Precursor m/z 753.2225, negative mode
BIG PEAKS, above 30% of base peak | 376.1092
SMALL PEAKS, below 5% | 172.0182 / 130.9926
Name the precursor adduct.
[2M-H]-
Neutral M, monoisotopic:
377.1158
Provide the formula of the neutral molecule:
C16H19N5O4S
Translate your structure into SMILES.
CNC(=O)c1cccc(C(=O)N2CCN(S(=O)(=O)c3cc[nH]n3)CC2)c1
Instrument:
Bruker timsTOF Pro 2
Energy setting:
stepped 20/40/60 eV
Collision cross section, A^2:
254.4
